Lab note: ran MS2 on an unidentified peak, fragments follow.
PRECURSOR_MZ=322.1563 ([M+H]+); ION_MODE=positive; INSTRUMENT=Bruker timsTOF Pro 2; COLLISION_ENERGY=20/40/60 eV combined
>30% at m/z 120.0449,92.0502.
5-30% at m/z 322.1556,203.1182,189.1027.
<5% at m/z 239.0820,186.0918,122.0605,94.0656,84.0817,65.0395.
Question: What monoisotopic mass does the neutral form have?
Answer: 321.1477
Question: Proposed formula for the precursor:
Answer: C19H20N3O2+
Question: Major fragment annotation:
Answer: 203.1182 C12H15N2O+; 189.1027 C11H13N2O+; 120.0449 C7H6NO+; 92.0502 C6H6N+
Question: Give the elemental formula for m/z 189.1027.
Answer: C11H13N2O+
Question: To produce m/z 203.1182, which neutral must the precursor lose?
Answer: C7H5NO
Question: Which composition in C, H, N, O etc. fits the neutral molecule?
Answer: C19H19N3O2
Question: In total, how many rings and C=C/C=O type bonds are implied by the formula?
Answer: 12
Question: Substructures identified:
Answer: amide; benzene ring; pyridine; piperidine
Question: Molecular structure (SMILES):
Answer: Cc1ccc(C(=O)N2CCCCC2c2nc3ccccc3o2)cn1
